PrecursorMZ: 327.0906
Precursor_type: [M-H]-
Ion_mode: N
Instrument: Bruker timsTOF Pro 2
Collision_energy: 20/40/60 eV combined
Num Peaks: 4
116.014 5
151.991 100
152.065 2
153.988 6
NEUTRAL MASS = 328.0979
CANDIDATE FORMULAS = C18H17ClN2O2 (+0.1 ppm), C8H17F5N4O2S (-4.1 ppm), C12H17F4N2O2P (+4.6 ppm), C9H18F2N6OS2 (+8.3 ppm), C10H18ClFN4O5 (+8.8 ppm); 69 CHNOPSFCl formulas within 10 ppm
FORMULA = C18H17ClN2O2
PRECURSOR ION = C18H16ClN2O2-
FRAGMENTS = 151.991 C7H3ClNO-; 116.014 C7H2NO-
SMILES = Cc1cc(C)c(NC(=O)COc2ccc(C#N)cc2Cl)c(C)c1
